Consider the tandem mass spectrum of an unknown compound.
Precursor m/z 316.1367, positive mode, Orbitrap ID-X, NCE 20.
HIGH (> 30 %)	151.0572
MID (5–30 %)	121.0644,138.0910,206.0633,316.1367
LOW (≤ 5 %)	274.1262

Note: [M+H-H2O]+ assumed; M = 316.1367 + 17.0033 = 333.1400 Da.
Accurate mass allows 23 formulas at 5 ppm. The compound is C18H23NO3S (+0.4 ppm, 8 rings plus double bonds).
Fragments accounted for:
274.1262 C16H20NOS+, loss of C2H2O
206.0633 C11H12NOS+, loss of C7H10O
151.0572 C9H11S+, loss of C9H11NO2
138.0910 C8H12NO+, loss of C10H10OS
121.0644 C8H9O+, loss of C10H13NOS
Assign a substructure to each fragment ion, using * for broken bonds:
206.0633 *CNC(=O)C1(c2cccs2)CCCC1
151.0572 *C1(c2cccs2)CCCC1
138.0910 *NCC(*)c1cc(C)oc1C
121.0644 *CC(*)c1cc(C)oc1C
The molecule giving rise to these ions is Cc1cc(C(O)CNC(=O)C2(c3cccs3)CCCC2)c(C)o1 (C18H23NO3S).
